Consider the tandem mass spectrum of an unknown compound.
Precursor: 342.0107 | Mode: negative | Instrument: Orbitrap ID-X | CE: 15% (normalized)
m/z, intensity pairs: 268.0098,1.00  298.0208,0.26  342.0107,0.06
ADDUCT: [M-H]-
FORMULA: C13H13NO6S2
SMILES: O=C(O)c1cc(S(=O)(=O)Nc2ccsc2)cc(OC)c1OC
NAME: 2,3-dimethoxy-5-[(thiophen-3-yl)sulfamoyl]benzoic acid
